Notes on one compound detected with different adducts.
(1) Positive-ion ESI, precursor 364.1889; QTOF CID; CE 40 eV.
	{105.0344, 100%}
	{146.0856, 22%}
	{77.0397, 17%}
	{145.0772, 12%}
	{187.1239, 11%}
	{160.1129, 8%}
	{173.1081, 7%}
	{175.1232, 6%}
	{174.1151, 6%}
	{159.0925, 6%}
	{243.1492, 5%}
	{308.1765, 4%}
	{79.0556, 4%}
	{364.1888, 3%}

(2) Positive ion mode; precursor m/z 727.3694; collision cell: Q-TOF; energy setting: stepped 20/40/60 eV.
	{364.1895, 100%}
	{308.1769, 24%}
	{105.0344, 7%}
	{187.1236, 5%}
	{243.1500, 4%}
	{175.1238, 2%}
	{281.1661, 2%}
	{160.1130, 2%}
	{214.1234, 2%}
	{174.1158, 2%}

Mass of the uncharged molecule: 363.1816 from 364.1889 as [M+H]+, 363.1811 from 727.3694 as [2M+H]+.
Q: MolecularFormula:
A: C19H21N7O
Q: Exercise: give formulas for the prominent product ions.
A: from the [2M+H]+ precursor, 364.1895 C19H22N7O+, 187.1236 C12H15N2+, 105.0344 C7H5O+
Q: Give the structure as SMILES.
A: O=C(NCC12CCCC1CN(c1ccc3nnnn3n1)C2)c1ccccc1
